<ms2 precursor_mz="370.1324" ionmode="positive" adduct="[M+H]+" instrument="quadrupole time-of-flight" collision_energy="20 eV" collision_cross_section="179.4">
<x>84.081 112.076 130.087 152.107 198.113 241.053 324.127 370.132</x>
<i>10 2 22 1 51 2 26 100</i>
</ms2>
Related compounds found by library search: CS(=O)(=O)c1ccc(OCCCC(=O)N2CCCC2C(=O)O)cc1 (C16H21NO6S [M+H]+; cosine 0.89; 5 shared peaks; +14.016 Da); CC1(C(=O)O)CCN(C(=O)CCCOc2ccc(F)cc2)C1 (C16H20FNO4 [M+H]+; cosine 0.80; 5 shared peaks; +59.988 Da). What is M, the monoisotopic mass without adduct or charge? 369.1246. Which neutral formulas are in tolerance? C17H23NO6S (+1.4 ppm), C12H21ClF5N3O2 (+2.4 ppm), C10H20FN7O5S (+5.6 ppm); 90 CHNOPSFCl formulas within 10 ppm. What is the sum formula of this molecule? C17H23NO6S. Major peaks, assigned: 324.127 C16H22NO4S+, 198.113 C10H16NO3+, 130.087 C6H12NO2+, 84.081 C5H10N+. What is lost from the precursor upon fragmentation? CH2O2 (formic acid (or H2O + CO)) to 324.127. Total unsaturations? 7. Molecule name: 1-[4-(4-methanesulfonylphenoxy)butanoyl]-3-methylpyrrolidine-3-carboxylic acid. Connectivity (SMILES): CC1(C(=O)O)CCN(C(=O)CCCOc2ccc(S(C)(=O)=O)cc2)C1.
